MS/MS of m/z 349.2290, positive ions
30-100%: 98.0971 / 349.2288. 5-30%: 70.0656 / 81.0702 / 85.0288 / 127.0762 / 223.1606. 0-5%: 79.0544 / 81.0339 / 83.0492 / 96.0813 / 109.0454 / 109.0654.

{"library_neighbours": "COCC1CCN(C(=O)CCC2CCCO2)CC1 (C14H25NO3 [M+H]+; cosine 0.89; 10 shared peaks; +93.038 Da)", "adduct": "[M+H]+", "candidate_formulas": "C21H33O2P (-0.3 ppm), C20H29FN2O2 (+1.2 ppm), C18H34FO3P (-3.6 ppm), C18H28F4N2 (+8.2 ppm), C15H27F3N6 (-9.2 ppm); 21 CHNOPSFCl formulas within 10 ppm", "formula": "C20H29FN2O2", "fragments": "223.1606 C13H20FN2+, 127.0762 C7H11O2+, 109.0454 C7H6F+, 98.0971 C6H12N+, 85.0288 C4H5O2+, 81.0702 C6H9+, 79.0544 C6H7+, 70.0656 C4H8N+", "groups": "amide; tertiary amine; benzene ring; piperidine; aryl fluoride", "smiles": "CN1CCC(N(Cc2ccccc2F)C(=O)CCC2CCCO2)CC1", "instrument": "Bruker timsTOF Pro 2", "collision_energy": "20/40/60 eV combined", "ccs": "181.8"}
